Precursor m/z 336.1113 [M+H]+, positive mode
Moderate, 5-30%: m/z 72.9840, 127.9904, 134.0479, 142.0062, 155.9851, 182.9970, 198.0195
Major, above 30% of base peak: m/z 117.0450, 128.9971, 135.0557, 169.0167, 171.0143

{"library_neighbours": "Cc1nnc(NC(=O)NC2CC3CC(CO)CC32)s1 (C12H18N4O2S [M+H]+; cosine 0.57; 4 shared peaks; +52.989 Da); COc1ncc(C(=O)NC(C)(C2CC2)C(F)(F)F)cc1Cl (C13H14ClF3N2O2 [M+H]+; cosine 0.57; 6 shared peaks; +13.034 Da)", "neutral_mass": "335.1037", "formula": "C16H18ClN3O3", "fragments": "182.9970 C7H4ClN2O2+; 169.0167 C7H6ClN2O+; 155.9851 C6H3ClNO2+; 142.0062 C6H5ClNO+; 135.0557 C7H7N2O+; 127.9904 C5H3ClNO+", "smiles": "Cc1noc(C)c1N(C)C(=O)c1cnc(OCC2CC2)c(Cl)c1", "name": "5-chloro-6-(cyclopropylmethoxy)-N-(3,5-dimethyl-1,2-oxazol-4-yl)-N-methylpyridine-3-carboxamide", "instrument": "Bruker timsTOF Pro 2", "collision_energy": "60 eV", "ccs": "175.6"}
